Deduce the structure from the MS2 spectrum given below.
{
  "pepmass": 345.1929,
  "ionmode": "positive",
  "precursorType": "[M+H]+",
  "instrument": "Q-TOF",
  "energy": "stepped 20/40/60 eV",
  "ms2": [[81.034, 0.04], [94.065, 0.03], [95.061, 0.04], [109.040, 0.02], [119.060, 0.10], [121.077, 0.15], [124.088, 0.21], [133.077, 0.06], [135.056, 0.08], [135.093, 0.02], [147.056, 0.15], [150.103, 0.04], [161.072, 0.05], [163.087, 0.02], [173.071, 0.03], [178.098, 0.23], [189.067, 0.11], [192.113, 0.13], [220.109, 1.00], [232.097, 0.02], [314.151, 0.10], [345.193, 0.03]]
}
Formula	C18H24N4O3
Smiles	CCN(Cc1ccoc1)C(=O)C1CCC(=O)N(C)C1c1cnn(C)c1
